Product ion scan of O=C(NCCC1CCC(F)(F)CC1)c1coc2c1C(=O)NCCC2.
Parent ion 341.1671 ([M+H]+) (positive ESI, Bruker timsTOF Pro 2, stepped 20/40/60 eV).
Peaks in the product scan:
77.0388/4 [C6H5+]
104.0502/4
132.0449/3 [C8H6NO+]
150.0192/8 [C7H4NO3+]
160.0402/33
177.0667/17
178.0510/100 [C9H8NO3+]
321.1619/14 [C17H22FN2O3+]
323.1577/4 [C17H21F2N2O2+]
341.1679/81 [C17H23F2N2O3+]
